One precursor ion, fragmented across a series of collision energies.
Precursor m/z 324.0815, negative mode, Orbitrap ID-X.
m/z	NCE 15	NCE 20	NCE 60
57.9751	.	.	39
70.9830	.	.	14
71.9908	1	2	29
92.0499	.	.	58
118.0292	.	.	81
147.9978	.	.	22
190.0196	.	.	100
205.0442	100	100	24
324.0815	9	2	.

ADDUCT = [M-H]-
FRAGMENTS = 205.0442 C10H9N2OS-; 118.0292 C7H4NO-; 92.0499 C6H6N-
FORMULA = C17H15N3O2S
SMILES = COc1ccc(-c2csc(NC(=O)Nc3ccccc3)n2)cc1
